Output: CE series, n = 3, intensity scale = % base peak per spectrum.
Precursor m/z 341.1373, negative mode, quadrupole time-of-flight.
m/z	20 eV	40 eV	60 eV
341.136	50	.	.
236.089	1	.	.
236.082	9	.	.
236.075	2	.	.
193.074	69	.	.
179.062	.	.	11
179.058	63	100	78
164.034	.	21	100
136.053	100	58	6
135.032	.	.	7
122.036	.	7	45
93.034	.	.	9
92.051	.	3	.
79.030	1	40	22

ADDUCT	[M-H]-
FORMULA	C16H18N6O3
SMILES	Cn1c(=O)c2c(ncn2CC(=O)NCCc2ccccn2)n(C)c1=O
NAME	2-(1,3-dimethyl-2,6-dioxo-2,3,6,7-tetrahydro-1H-purin-7-yl)-N-[2-(pyridin-2-yl)ethyl]acetamide
